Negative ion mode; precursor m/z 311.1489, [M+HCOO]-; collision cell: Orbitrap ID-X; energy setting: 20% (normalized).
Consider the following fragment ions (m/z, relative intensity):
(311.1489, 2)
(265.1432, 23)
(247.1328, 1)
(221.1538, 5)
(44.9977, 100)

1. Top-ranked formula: C15H22O4
2. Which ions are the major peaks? 221.1538 C14H21O2-; 44.9977 CHO2-
3. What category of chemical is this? Lipids and lipid-like molecules > Prenol lipids > Terpene lactones
4. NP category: Terpenoids; Sesquiterpenoids
5. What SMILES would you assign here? CC1(C)CC2C(O)C3=C(CC(C)(O)C2C1)C(=O)OC3
6. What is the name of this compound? 5,9-dihydroxy-5,7,7-trimethyl-4,5a,6,8,8a,9-hexahydro-1H-azuleno[5,6-c]furan-3-one
7. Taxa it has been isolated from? Lactarius vellereus, Lactarius piperatus, Russula sardonia and others
